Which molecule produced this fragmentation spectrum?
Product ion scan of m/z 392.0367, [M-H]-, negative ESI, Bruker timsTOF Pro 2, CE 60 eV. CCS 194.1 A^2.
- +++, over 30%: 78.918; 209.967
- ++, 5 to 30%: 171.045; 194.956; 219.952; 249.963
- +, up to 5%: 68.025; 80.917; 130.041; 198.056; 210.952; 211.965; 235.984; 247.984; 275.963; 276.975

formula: C15H16BrN5O3
rdbe: 10
groups: amide; benzene ring; aryl bromide
name: 2-[(1-acetylazetidin-3-yl)oxy]-N-[5-bromo-2-(1H-1,2,4-triazol-1-yl)phenyl]acetamide
smiles: CC(=O)N1CC(OCC(=O)Nc2cc(Br)ccc2-n2cncn2)C1
